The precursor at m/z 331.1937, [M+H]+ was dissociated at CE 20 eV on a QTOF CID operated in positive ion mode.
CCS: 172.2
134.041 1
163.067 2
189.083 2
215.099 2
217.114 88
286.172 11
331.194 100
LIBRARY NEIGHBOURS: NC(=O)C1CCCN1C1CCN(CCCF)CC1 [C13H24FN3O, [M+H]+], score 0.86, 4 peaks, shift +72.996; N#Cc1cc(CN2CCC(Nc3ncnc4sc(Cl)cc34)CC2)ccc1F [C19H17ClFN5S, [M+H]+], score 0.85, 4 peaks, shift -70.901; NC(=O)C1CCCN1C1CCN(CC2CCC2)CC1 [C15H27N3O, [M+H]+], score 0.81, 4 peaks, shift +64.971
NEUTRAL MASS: 330.1856
CANDIDATE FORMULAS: C10H25ClF2N8 (+1.7 ppm), C16H28FN2O2P (-2.5 ppm), C18H23FN4O (+2.5 ppm), C12H25F3N4O3 (-4.4 ppm), C17H31ClN2S (-9.8 ppm); 29 CHNOPSFCl formulas within 10 ppm
FORMULA: C18H23FN4O
FRAGMENTS: 286.172 C17H21FN3+, 217.114 C13H14FN2+
SMILES: N#Cc1cc(F)ccc1CN1CCC(N2CCCC2C(N)=O)CC1
NAME: 1-{1-[(2-cyano-4-fluorophenyl)methyl]piperidin-4-yl}pyrrolidine-2-carboxamide
